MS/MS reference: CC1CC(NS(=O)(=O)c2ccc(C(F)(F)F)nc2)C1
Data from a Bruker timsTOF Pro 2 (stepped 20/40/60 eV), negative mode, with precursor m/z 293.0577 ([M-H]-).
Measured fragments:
146.0223:12 [C6H3F3N-]
160.0378:33
167.0423:4
187.0486:15
209.0894:4
209.9838:2 [C6H3F3NO2S-]
229.0954:5
251.0106:26 [C8H6F3N2O2S-]
293.0579:100 [C11H12F3N2O2S-]
CCS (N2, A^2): 159.5
